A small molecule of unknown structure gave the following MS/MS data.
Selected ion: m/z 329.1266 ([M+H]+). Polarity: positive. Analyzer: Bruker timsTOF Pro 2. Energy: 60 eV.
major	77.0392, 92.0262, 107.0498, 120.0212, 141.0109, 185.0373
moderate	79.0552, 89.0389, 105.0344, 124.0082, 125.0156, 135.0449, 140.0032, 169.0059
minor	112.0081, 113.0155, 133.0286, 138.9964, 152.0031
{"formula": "C15H21ClN2O4", "name": "(2R,3S)-4-[(3-chloro-4,5-dimethoxyphenyl)methyl]-2-methylmorpholine-3-carboxamide", "smiles": "COc1cc(CN2CCOC(C)C2C(N)=O)cc(Cl)c1OC"}
